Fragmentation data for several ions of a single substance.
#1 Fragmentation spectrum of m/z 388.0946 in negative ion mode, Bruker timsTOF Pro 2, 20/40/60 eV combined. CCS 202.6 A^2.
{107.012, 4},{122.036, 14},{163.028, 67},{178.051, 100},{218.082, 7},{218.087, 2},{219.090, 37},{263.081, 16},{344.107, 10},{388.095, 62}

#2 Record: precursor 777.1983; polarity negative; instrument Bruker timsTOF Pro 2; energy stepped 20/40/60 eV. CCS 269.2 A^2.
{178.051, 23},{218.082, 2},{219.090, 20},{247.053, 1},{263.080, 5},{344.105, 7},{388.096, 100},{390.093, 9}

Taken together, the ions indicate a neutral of 389.1019 from 388.0946 as [M-H]-; 389.1028 from 777.1983 as [2M-H]-.
- What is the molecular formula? C20H20ClNO5
- Label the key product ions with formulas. from the [2M-H]- precursor, 388.096 C20H19ClNO5-; 344.105 C19H19ClNO3-; 178.051 C9H8NO3-
- Inferred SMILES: C1CC(C(=O)O)CN1C(=O)c1ccc(OCc2ccc(Cl)cc2)c(OC)c1
